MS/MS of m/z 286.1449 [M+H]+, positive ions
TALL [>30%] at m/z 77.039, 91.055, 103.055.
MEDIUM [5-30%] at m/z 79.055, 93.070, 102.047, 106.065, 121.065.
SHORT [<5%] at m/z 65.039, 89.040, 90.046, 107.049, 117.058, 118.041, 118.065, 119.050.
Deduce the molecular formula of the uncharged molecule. C17H19NO3
Major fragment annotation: 121.065 C8H9O+; 103.055 C8H7+; 93.070 C7H9+; 91.055 C7H7+; 77.039 C6H5+
Double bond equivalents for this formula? 9
List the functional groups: amide; phenol; methoxy; benzene ring
Deduced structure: COC(C(=O)NCCc1ccccc1O)c1ccccc1
Instrument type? Bruker timsTOF Pro 2
Which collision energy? 60 eV
CCS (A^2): 162.3
